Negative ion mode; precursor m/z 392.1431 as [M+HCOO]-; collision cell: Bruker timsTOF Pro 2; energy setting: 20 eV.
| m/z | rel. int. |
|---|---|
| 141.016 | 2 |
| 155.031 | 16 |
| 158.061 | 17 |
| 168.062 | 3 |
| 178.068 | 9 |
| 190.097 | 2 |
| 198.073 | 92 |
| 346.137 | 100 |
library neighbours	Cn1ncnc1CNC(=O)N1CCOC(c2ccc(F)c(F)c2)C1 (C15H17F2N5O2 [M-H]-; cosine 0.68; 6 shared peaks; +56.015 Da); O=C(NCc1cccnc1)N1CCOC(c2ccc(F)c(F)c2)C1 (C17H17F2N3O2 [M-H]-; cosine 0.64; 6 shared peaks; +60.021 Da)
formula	C18H19F2N3O2
fragments	346.137 C18H18F2N3O2-; 198.073 C10H10F2NO-; 158.061 C10H8NO-
smiles	Cc1ccc(CNC(=O)N2CCOC(c3ccc(F)c(F)c3)C2)cn1
name	2-(3,4-difluorophenyl)-N-[(6-methylpyridin-3-yl)methyl]morpholine-4-carboxamide
